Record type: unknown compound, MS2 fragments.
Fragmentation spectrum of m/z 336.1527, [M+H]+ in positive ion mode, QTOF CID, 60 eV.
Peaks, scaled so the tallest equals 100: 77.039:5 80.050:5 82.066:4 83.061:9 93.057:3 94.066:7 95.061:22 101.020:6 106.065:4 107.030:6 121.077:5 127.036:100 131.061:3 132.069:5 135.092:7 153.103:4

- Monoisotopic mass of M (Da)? 335.1445
- For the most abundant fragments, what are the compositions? 127.036 C7H5F2+; 95.061 C5H7N2+; 83.061 C4H7N2+
- Neutral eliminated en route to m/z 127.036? C10H15N3O2
- Which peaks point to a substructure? 77.039 = phenyl
- Top-ranked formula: C17H19F2N3O2
- Unsaturation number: 9
- What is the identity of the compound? 2-(2,5-difluorophenyl)-1-[(3S,4R)-3-(hydroxymethyl)-4-(1-methyl-1H-pyrazol-4-yl)pyrrolidin-1-yl]ethan-1-one
- Which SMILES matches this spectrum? Cn1cc(C2CN(C(=O)Cc3cc(F)ccc3F)CC2CO)cn1
